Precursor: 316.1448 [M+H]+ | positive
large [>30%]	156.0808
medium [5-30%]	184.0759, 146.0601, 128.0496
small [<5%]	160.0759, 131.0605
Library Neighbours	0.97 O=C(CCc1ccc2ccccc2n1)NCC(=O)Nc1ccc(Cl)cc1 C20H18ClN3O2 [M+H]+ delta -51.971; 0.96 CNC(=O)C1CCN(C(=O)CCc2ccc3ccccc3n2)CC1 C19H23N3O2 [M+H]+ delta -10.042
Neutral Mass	315.1372
Formula	C20H17N3O
Rdbe	14
Groups	amide; benzene ring; pyridine; indole
Name	N-(1H-indol-7-yl)-3-(quinolin-2-yl)propanamide
Smiles	O=C(CCc1ccc2ccccc2n1)Nc1cccc2cc[nH]c12
Instrument	Orbitrap ID-X
Collision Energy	NCE 60%
